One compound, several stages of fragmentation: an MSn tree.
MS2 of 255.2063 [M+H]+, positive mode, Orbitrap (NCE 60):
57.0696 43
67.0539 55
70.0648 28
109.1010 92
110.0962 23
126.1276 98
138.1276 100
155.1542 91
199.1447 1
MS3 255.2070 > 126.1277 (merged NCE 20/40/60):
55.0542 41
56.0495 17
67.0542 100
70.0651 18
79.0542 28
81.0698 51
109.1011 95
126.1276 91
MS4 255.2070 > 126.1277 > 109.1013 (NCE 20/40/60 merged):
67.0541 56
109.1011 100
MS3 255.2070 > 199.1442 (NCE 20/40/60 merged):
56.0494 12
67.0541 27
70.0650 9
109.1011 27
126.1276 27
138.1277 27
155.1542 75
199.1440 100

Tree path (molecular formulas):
C14H27N2O2+ -(C6H11NO2)-> C8H16N+ -(H3N)-> C8H13+
C14H27N2O2+ -(C4H8)-> C10H19N2O2+
formula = C14H26N2O2
smiles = CC(C)(C)OC(=O)N1CCCC2(CCNCC2)C1
